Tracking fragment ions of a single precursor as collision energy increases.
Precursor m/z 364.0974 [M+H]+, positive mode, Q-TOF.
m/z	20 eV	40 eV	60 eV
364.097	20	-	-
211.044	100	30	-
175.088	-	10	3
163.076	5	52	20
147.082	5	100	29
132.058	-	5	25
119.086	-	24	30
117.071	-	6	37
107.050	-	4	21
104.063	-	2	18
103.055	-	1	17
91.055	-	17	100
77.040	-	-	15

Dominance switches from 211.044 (C10H11O3S+) to 91.055 (C7H7+) across the collision energy range.
Label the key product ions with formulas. 211.044 C10H11O3S+; 147.082 C10H11O+; 119.086 C9H11+; 117.071 C9H9+; 107.050 C7H7O+; 104.063 C8H8+; 103.055 C8H7+; 91.055 C7H7+
State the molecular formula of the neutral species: C16H17N3O5S
Report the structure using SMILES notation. CC1(C)Cc2cc(S(=O)(=O)NCc3ncc(C(=O)O)cn3)ccc2O1
